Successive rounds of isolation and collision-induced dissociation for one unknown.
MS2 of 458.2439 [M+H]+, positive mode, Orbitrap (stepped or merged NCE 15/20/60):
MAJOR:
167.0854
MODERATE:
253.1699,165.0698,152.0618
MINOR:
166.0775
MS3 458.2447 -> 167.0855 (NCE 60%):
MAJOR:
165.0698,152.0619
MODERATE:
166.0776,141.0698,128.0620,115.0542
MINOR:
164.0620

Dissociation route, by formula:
C28H32N3O3+ -(C15H21N3O3)-> C13H11+
formula	C28H31N3O3
smiles	COC(=O)C(Cc1ccccc1)NC(=O)N1CCN(C(c2ccccc2)c2ccccc2)CC1
